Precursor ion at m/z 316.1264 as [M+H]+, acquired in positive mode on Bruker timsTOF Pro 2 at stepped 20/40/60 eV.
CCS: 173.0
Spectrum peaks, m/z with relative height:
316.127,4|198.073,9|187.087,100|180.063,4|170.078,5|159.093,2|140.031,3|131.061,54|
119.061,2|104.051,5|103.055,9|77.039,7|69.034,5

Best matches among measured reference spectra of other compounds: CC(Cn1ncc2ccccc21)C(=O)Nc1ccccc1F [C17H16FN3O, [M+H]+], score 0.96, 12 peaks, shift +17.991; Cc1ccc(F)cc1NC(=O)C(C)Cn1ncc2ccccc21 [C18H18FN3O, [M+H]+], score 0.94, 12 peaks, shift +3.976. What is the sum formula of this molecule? C17H15F2N3O. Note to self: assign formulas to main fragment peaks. 198.073 C10H10F2NO+; 187.087 C11H11N2O+; 131.061 C8H7N2+. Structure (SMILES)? CC(Cn1ncc2ccccc21)C(=O)Nc1ccc(F)cc1F.
